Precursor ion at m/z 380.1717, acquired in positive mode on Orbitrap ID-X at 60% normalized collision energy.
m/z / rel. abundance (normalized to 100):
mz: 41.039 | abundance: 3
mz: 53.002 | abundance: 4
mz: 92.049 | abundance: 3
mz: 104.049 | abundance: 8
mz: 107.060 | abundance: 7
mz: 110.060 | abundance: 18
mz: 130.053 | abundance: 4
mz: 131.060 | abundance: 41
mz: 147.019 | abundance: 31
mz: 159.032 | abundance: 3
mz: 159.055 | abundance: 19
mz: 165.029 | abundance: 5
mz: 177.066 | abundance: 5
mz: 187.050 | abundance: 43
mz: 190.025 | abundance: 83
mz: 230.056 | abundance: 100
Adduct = [M+H]+
Formula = C20H21N5O3
Smiles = CC(C)N(Cc1ccccn1)C(=O)c1cnc2c(c1)c(=O)[nH]c(=O)n2C1CC1
